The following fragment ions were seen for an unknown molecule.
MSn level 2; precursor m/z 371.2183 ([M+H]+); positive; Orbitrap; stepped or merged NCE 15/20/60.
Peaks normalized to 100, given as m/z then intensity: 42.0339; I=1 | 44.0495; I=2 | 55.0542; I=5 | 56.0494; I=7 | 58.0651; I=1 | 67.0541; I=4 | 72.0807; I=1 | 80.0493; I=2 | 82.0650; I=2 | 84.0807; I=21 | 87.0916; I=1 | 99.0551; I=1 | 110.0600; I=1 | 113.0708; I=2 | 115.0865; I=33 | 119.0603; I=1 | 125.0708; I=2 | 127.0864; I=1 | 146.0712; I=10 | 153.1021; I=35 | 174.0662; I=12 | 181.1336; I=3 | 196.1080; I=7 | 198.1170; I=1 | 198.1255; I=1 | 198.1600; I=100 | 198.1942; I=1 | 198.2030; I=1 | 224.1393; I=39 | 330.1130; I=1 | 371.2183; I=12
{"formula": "C19H26N6O2", "smiles": "CCN1CCN(C2CCN(C(=O)Nc3ccc(C)c4cn[nH]c34)CC2)C1=O"}
